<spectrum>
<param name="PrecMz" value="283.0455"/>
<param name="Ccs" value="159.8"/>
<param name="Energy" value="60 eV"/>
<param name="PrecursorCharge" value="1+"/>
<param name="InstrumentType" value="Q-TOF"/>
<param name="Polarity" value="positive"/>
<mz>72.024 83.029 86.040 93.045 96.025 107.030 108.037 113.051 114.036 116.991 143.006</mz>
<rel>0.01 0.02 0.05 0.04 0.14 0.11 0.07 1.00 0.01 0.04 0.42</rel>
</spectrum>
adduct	[M+H]+
precursor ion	C13H10ClF2N2O+
formula	C13H9ClF2N2O
rdbe	9
groups	amide; benzene ring; pyridine; aryl fluoride; aryl chloride
smiles	O=C(Cc1c(F)cccc1Cl)Nc1ccncc1F
